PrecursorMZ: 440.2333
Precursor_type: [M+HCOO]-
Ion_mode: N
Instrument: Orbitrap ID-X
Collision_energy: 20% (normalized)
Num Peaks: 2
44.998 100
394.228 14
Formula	C19H33N5O2S
Precursor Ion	C20H34N5O4S-
Fragments	394.228 C19H32N5O2S-
Neutral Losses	CH2O2 (formic acid from the adduct) to 394.228
Smiles	CC(C)(C)c1nnc(CNC(=O)NCC2(N3CCOCC3)CCCCC2)s1
